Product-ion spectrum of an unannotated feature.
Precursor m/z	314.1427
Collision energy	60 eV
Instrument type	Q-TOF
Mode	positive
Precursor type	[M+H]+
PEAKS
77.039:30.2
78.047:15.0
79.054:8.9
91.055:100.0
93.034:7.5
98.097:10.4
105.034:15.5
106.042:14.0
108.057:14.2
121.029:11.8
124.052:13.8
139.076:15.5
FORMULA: C15H23NO4S
SMILES: COc1cc(S(=O)(=O)N2CCCC(C)C2)c(OC)cc1C
